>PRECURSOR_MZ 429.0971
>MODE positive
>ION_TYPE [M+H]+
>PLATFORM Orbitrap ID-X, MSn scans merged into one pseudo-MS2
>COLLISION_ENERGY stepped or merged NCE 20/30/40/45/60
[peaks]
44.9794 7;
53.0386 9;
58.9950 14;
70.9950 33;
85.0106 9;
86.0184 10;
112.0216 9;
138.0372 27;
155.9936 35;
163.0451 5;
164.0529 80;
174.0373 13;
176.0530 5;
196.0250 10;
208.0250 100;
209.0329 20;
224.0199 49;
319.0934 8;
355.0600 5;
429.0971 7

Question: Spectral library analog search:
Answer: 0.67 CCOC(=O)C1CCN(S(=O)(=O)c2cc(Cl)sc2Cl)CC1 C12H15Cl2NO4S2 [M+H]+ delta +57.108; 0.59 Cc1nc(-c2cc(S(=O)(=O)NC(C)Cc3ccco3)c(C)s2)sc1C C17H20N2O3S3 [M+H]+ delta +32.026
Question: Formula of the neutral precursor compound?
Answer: C18H24N2O4S3
Question: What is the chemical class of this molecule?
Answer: Piperidines / Piperidinecarboxylic acids and derivatives
Question: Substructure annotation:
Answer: ester; sulfonamide; piperidine; thiophene; thiazole
Question: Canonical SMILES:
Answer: s1c(-c2nc(C)c(C)s2)cc(S(=O)(=O)N2CCCC(C(=O)OCC)C2)c1C
Question: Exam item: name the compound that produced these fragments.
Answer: ETHYL 1-{[5-(4,5-DIMETHYL-1,3-THIAZOL-2-YL)-2-METHYLTHIOPHEN-3-YL]SULFONYL}PIPERIDINE-3-CARBOXYLATE
